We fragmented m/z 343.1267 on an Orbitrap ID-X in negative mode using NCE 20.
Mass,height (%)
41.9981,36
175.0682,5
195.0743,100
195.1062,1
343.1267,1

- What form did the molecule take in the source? [M-H]-
- Formula: C16H19F3N2O3
- Determine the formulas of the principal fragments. 41.9981 CNO-
- What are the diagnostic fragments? 41.9981 = cyanate
- What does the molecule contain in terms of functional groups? carboxylic acid, urea, benzene ring, piperidine, trifluoromethyl
- Proposed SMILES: O=C(O)C(CNC(=O)N1CCC(C(F)(F)F)CC1)c1ccccc1
